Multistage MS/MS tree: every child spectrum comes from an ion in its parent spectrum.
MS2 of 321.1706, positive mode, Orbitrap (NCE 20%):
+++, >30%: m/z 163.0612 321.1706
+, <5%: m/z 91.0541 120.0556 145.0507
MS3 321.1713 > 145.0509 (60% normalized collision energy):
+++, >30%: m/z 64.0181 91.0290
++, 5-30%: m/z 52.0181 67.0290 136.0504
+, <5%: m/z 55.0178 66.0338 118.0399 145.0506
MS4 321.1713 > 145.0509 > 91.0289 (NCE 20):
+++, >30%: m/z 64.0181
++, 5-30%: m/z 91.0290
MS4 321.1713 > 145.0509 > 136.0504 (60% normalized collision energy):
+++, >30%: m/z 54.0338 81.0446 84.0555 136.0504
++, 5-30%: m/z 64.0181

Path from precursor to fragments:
C19H21N4O+ -(C12H16O)-> C7H5N4+ -(C2H2N2)-> C5H3N2+
{"adduct": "[M+H]+", "formula": "C19H20N4O", "smiles": "O=C(NCC1(Cc2ccccc2)CCC1)c1nccn2ccnc12"}
